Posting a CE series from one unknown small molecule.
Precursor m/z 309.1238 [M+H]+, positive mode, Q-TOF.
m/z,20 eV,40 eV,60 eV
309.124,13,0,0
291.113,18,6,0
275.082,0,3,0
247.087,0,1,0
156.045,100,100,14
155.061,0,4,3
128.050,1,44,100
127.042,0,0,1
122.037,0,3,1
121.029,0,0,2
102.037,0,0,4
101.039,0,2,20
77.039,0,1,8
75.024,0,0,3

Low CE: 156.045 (C10H6NO+) most intense. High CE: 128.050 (C9H6N+) most intense.
1. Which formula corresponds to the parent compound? C18H16N2O3
2. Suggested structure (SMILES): COc1ccc(NC(=O)c2cccc3cccnc23)cc1OC
3. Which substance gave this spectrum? N-(3,4-dimethoxyphenyl)quinoline-8-carboxamide
